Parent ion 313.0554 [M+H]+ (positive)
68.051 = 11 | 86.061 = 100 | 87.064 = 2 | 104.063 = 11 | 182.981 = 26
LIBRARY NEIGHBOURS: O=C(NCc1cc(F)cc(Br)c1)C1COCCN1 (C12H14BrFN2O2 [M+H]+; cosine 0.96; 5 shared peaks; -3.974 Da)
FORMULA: C13H17BrN2O2
FRAGMENTS: 182.981 C8H8Br+; 104.063 C8H8+; 86.061 C4H8NO+
RDBE: 6
GROUPS: amide, alcohol, secondary amine, benzene ring, pyrrolidine, aryl bromide
SMILES: O=C(NCCc1ccc(Br)cc1)C1CC(O)CN1
NAME: N-[2-(4-bromophenyl)ethyl]-4-hydroxypyrrolidine-2-carboxamide
INSTRUMENT: Bruker timsTOF Pro 2
COLLISION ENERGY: 40 eV
CCS: 162.4
